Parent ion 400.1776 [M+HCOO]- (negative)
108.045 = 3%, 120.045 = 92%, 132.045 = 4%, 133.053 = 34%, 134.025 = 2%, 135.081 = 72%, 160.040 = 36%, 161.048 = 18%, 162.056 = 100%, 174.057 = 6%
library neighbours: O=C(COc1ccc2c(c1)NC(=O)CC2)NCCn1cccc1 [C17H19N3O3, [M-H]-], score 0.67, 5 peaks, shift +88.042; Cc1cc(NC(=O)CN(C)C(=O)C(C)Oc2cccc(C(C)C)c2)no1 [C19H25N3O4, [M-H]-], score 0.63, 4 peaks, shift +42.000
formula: C21H25NO4
fragments: 174.057 C10H8NO2-, 162.056 C9H8NO2-, 161.048 C9H7NO2-, 160.040 C9H6NO2-, 135.081 C9H11O-, 133.053 C8H7NO-, 132.045 C8H6NO-, 120.045 C7H6NO-
name: 7-{2-hydroxy-3-[2-(propan-2-yl)phenoxy]propoxy}-1,2,3,4-tetrahydroquinolin-2-one
smiles: OC(COc1ccc2c(c1)NC(=O)CC2)COc1ccccc1C(C)C
instrument: Bruker timsTOF Pro 2
collision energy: 60 eV
ccs: 213.2
